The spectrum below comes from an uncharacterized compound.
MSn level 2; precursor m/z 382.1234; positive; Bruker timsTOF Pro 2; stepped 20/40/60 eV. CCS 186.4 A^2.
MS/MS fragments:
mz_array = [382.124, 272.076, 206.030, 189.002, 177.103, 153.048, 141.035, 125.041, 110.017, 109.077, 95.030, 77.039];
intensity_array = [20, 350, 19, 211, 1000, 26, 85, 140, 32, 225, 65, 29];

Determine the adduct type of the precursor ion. [M+H]+. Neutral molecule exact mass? 381.1159. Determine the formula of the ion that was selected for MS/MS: C17H21FN3O4S+. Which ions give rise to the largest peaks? 272.076 C12H15FNO3S+; 189.002 C7H6FO3S+; 125.041 C7H6FO+. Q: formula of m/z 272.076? C12H15FNO3S+. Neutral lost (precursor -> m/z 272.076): C5H6N2O. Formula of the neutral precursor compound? C17H20FN3O4S. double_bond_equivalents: 9. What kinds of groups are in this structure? methoxy; sulfonamide; benzene ring; aryl fluoride. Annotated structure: c1(C2(NS(=O)(=O)c3ccc(OC)c(F)c3)CCCC2)noc(C2CC2)n1.
